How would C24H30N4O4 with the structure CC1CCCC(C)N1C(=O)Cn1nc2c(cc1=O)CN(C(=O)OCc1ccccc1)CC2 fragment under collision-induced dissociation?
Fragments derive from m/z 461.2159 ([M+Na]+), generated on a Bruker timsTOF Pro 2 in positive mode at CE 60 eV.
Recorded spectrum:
73.0485 = 8%
134.0612 = 8%
147.0664 = 10%
186.0649 = 8%
207.0305 = 11%
325.1645 = 100%
326.1733 = 10%
370.1662 = 18%
Collision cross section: 200.6
